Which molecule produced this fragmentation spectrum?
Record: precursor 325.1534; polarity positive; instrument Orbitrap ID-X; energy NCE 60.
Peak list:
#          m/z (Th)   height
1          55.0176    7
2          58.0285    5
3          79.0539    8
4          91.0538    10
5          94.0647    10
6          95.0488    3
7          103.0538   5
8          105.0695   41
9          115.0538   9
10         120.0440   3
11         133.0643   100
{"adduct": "[M+H]+", "formula": "C19H20N2O3", "smiles": "CNC(=O)c1cccc(NC(=O)CC2OCCc3ccccc32)c1"}
